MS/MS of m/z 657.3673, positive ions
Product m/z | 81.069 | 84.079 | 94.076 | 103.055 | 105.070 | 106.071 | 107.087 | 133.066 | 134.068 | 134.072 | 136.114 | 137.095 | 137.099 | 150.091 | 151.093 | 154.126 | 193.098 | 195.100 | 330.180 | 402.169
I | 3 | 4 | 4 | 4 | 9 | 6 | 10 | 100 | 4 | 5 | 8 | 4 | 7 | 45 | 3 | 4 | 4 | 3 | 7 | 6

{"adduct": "[2M+H]+", "neutral_mass": "328.1787", "formula": "C19H24N2O3", "precursor_ion": "C38H49N4O6+", "fragments": "150.091 C9H12NO+; 136.114 C9H14N+; 133.066 C9H9O+; 107.087 C8H11+; 105.070 C8H9+", "groups": "urea; benzene ring", "smiles": "O=C(NC1COc2ccccc2C1)NC1C2CCOC2C12CCC2", "instrument": "Bruker timsTOF Pro 2", "collision_energy": "60 eV", "ccs": "261.5"}
